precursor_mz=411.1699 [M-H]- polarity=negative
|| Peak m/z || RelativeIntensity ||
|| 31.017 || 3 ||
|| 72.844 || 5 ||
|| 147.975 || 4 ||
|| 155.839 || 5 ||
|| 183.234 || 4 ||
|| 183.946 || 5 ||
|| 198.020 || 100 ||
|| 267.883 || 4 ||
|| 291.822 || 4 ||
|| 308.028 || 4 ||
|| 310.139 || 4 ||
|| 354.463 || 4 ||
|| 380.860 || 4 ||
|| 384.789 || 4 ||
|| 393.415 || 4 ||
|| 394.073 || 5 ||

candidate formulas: C16H25ClF4N6 (+1.6 ppm), C18H28N4O5S (-2.1 ppm), C13H27Cl2FN10 (-2.3 ppm), C21H30ClFN2OS (+4.9 ppm), C20H29ClF4O2 (-5.0 ppm); 132 CHNOPSFCl formulas within 10 ppm
formula: C18H28N4O5S
smiles: CCN(CC)C(=O)CN(C)C(=O)CN(C)S(=O)(=O)c1ccc(NC(C)=O)cc1
instrument: Bruker timsTOF Pro 2
collision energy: 40 eV
ccs: 197.6
